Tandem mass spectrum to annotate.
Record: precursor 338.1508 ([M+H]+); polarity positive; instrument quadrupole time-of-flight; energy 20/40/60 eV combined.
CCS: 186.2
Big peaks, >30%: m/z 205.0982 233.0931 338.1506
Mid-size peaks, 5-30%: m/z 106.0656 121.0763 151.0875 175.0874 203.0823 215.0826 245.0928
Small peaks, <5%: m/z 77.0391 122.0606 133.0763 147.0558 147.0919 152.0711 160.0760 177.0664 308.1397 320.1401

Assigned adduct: [M+H]+. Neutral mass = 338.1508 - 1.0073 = 337.1435 Da.
10 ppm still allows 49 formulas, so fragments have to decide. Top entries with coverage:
C12H19N9OS +0.6 ppm, 98%
C16H20FN3O4 -0.8 ppm, 98%
C19H19N3O3 +2.6 ppm, 100%
C14H20ClN7O +5.2 ppm, 100%
Result: C19H19N3O3 (+2.6 ppm, RDBE 12). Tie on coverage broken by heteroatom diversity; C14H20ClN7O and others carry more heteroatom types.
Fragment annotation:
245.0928 C13H13N2O3+, loss of C6H7N
233.0931 C12H13N2O3+, loss of C7H7N
215.0826 C12H11N2O2+, loss of C7H9NO
205.0982 C11H13N2O2+, loss of C8H7NO
203.0823 C11H11N2O2+, loss of C8H9NO
175.0874 C10H11N2O+, loss of C9H9NO2
151.0875 C8H11N2O+, loss of C11H9NO2
121.0763 C7H9N2+, loss of C12H11NO3
106.0656 C7H8N+, loss of C12H12N2O3
Substructures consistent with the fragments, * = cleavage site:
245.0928 *CC(CC(*)=O)C(=O)Nc1cnc2c(c1)COCC2
233.0931 *C(=O)CC(*)C(=O)Nc1cnc2c(c1)COCC2
215.0826 *CC(C*)C(=O)Nc1cnc2c(c1)COCC2
205.0982 *NC(=O)C1CC(=O)N(c2ccccc2)C1
The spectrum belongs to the C19H19N3O3 compound O=C(Nc1cnc2c(c1)COCC2)C1CC(=O)N(c2ccccc2)C1.
